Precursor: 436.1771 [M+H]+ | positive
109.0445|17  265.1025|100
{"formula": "C23H22FN5O3", "fragments": "265.1025 C18H14FO+; 109.0445 C7H6F+", "diagnostic_ions": "109.0445 = fluorobenzyl", "smiles": "c1(CNCCNC(=O)c2nonc2N)c(OCc2ccccc2F)ccc2ccccc12", "instrument": "Orbitrap ID-X", "collision_energy": "15% (normalized)"}
